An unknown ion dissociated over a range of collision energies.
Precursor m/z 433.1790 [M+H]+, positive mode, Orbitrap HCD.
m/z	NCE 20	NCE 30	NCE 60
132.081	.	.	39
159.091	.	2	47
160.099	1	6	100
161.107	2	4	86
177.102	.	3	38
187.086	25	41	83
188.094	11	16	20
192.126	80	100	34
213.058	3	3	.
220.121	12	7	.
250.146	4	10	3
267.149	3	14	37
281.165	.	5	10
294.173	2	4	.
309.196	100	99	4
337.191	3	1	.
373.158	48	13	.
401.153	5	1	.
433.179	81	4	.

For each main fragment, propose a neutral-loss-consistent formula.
373.158 C20H25N2O3S+; 220.121 C12H16N2O2+; 192.126 C11H16N2O+; 188.094 C11H12N2O+; 187.086 C11H11N2O+; 177.102 C10H13N2O+; 161.107 C10H13N2+; 160.099 C10H12N2+
What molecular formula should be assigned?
C22H28N2O5S
Identify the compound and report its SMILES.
CCCOc1ccc(S(=O)(=O)Nc2ccc3c(c2)N(C(=O)COC)CCC3)cc1C
